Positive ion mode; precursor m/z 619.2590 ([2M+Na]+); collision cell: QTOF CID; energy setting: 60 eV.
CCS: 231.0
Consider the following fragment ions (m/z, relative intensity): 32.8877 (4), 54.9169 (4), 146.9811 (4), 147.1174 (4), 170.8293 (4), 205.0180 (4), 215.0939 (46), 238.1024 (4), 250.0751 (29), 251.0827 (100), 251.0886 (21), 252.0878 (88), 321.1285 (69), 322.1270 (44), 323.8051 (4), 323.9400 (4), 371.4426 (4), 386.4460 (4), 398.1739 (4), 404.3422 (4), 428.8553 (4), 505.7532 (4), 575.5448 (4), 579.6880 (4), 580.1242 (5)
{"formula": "C15H15FN6", "smiles": "Cc1nnnn1Cc1nn(-c2ccc(F)cc2)c2c1CCC2", "name": "1-{[1-(4-fluorophenyl)-1H,4H,5H,6H-cyclopenta[c]pyrazol-3-yl]methyl}-5-methyl-1H-1,2,3,4-tetrazole"}
